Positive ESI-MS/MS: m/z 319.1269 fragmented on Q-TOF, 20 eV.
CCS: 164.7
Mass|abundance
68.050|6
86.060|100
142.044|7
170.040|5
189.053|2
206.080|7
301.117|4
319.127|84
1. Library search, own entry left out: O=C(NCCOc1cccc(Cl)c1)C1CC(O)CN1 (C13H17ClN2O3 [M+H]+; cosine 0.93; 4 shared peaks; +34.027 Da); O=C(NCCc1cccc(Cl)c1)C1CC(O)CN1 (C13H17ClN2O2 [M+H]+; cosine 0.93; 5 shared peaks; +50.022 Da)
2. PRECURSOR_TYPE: [M+H]+
3. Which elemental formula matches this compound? C14H17F3N2O3
4. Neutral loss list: H2O (water) to 301.117
5. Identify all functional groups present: amide; alcohol; secondary amine; benzene ring; pyrrolidine; trifluoromethyl
6. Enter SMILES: O=C(NCCc1ccc(OC(F)(F)F)cc1)C1CC(O)CN1
